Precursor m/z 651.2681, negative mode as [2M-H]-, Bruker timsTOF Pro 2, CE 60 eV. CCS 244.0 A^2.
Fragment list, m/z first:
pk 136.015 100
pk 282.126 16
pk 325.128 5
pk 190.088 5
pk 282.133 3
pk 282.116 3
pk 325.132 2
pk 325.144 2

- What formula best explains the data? C17H18N4O3
- Proposed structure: CC(C)c1ccc(C(=O)NCCn2cc(C#N)c(=O)[nH]c2=O)cc1
